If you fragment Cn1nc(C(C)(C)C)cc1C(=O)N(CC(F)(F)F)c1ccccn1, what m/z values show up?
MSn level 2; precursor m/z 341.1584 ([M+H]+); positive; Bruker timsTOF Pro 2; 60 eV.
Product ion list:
MZ	78.034	81.045	93.058	94.065	107.061	109.040	121.076	122.084	123.091	135.035	137.108	149.071	163.030	165.103	229.146
height	0.38	0.46	0.09	0.11	0.12	0.56	0.53	0.58	0.24	0.10	0.12	0.16	0.14	1.00	0.10
annotation	C5H4N+	C4H5N2+	-	-	C6H7N2+	C5H5N2O+	C7H9N2+	C7H10N2+	C7H11N2+	C7H4FN2+	C8H13N2+	C8H9N2O+	C8H4FN2O+	C9H13N2O+	-
